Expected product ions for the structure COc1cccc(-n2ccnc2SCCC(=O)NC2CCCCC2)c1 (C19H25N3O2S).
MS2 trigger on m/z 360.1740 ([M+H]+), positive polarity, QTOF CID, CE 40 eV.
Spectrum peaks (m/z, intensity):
FAINT (below 5%):
72.045 [C3H6NO+] 99.002 [C3H3N2S+] 192.036 [C9H8N2OS+]
MODERATE (5-30%):
154.123 [C9H16NO+]
INTENSE (above 30% of base peak):
207.060 [C10H11N2OS+]
